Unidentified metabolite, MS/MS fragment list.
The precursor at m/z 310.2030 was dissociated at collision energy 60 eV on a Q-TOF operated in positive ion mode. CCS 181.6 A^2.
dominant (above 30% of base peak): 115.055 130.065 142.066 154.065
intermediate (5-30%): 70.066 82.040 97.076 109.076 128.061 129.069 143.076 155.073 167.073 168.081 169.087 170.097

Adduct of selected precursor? [M+H]+
Molecular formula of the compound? C18H23N5
Output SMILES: CCn1nncc1CN1CCC(c2c[nH]c3ccccc23)CC1
